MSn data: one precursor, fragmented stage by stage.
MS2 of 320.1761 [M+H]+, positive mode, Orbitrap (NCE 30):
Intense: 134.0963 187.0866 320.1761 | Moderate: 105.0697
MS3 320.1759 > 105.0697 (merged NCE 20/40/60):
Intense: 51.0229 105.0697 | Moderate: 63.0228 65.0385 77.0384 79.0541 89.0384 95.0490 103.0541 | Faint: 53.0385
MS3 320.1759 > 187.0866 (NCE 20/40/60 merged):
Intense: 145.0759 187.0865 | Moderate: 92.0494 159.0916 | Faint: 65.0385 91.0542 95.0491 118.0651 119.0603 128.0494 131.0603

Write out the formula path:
C20H22N3O+ -(C12H13N3O)-> C8H9+
C20H22N3O+ -(C9H11N)-> C11H11N2O+
- What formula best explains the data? C20H21N3O
- Give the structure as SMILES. Cn1c(C2CC(=O)N(CCc3ccccc3)C2)nc2ccccc21
